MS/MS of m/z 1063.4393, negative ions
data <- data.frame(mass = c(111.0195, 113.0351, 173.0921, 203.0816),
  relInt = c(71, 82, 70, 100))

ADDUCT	[M+HCOO]-
FORMULA	C49H66N10O10S2
PRECURSOR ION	C50H67N10O12S2-
CLASS	Amino acids, peptides, and analogues
SMILES	CC(O)C(CO)NC(=O)C1CSSCC(NC(=O)C(N)Cc2ccccc2)C(=O)NC(Cc2ccccc2)C(=O)NC(Cc2c[nH]c3ccccc23)C(=O)NC(CCCCN)C(=O)NC(C(C)O)C(=O)N1
NAME	Octreotide
INSTRUMENT	Orbitrap ID-X
COLLISION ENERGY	NCE 60%
